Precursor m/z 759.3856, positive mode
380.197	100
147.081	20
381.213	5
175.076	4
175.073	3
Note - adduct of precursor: [2M+H]+
Suggest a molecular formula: C22H25N3O3
Top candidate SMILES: COc1ccccc1C1(C(=O)NC2CCN(C(=O)c3ccncc3)CC2)CC1
Instrument: Bruker timsTOF Pro 2
CE: 20/40/60 eV combined
CCS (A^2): 290.8
